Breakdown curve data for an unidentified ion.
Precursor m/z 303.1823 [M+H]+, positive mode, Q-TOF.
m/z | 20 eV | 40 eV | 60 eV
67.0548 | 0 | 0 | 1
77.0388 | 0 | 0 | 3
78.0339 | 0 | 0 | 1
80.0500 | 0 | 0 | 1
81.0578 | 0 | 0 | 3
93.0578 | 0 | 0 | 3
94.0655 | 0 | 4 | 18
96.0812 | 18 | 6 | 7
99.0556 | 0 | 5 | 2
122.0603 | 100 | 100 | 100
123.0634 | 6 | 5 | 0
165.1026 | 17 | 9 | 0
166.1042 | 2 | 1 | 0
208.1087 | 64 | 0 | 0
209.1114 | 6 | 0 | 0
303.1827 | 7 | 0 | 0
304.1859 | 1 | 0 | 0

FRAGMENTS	208.1087 C10H14N3O2+, 165.1026 C9H13N2O+, 122.0603 C7H8NO+, 96.0812 C6H10N+, 94.0655 C6H8N+
FORMULA	C16H22N4O2
SMILES	n1nc(C)oc1CC1CCC(NC(=O)c2ccc(C)n2C)C1
NAME	1,5-dimethyl-N-[(1S,3R)-3-[(5-methyl-1,3,4-oxadiazol-2-yl)methyl]cyclopentyl]-1H-pyrrole-2-carboxamide
